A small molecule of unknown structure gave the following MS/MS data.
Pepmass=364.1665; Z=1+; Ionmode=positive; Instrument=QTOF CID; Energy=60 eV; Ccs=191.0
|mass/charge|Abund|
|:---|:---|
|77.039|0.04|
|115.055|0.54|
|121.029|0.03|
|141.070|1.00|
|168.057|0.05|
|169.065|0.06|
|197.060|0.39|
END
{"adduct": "[M+H]+", "formula": "C21H21N3O3", "smiles": "Cc1noc(C2CCCN(C(=O)c3ccc(Oc4ccccc4)cc3)C2)n1"}
